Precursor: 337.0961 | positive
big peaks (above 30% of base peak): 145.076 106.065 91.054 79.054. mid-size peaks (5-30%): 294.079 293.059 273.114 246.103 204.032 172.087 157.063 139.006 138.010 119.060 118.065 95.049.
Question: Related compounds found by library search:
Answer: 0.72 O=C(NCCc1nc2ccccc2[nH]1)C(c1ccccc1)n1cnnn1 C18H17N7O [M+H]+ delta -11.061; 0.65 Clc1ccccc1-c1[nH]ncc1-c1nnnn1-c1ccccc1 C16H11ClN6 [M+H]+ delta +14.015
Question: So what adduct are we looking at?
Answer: [M+H]+
Question: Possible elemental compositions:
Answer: C17H13ClN6 (-0.6 ppm), C9H17ClN8O2S (+1.3 ppm), C14H13F5N2O2 (-2.7 ppm), C9H16F4N4O3S (+2.7 ppm), C15H17FN4S2 (+2.8 ppm); 47 CHNOPSFCl formulas within 5 ppm
Question: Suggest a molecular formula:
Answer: C17H13ClN6
Question: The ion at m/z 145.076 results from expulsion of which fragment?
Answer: C8H5ClN4
Question: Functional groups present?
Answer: benzene ring; pyrazole; aryl chloride
Question: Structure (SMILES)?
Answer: Cc1ccc(-n2nnnc2-c2cnn(-c3ccc(Cl)cc3)c2)cc1
Question: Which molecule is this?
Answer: 5-[1-(4-chlorophenyl)-1H-pyrazol-4-yl]-1-(4-methylphenyl)-1H-tetraazole
Question: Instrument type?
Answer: Orbitrap ID-X
Question: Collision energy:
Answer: NCE 60%
